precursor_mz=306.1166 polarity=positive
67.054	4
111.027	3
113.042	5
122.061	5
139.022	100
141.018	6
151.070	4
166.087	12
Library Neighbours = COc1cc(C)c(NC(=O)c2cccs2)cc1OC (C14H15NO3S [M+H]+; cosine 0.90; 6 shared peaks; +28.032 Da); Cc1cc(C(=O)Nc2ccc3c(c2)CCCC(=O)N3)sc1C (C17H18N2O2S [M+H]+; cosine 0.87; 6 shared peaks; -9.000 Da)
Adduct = [M+H]+
Neutral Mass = 305.1086
Formula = C16H19NO3S
Smiles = COc1cc(C)c(NC(=O)c2cc(C)c(C)s2)cc1OC
Name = N-(4,5-dimethoxy-2-methylphenyl)-4,5-dimethylthiophene-2-carboxamide
Instrument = Bruker timsTOF Pro 2
Collision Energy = 40 eV
Ccs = 175.4
